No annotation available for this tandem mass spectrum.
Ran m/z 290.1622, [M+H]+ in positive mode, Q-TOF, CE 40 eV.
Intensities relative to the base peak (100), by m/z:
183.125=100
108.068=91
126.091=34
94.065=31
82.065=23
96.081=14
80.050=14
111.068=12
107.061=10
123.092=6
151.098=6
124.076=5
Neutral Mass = 289.1539
Precursor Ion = C14H20N5O2+
Fragments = 183.125 C8H15N4O+; 151.098 C7H11N4+; 123.092 C7H11N2+; 108.068 C6H8N2+; 107.061 C6H7N2+; 82.065 C5H8N+; 80.050 C5H6N+
Formula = C14H19N5O2
Groups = amide, methoxy, pyrrolidine
Name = 4-[(3S,4S)-4-methoxy-1-(3-methyl-1H-pyrrole-2-carbonyl)pyrrolidin-3-yl]-1-methyl-1H-1,2,3-triazole
Smiles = COC1CN(C(=O)c2[nH]ccc2C)CC1c1cn(C)nn1
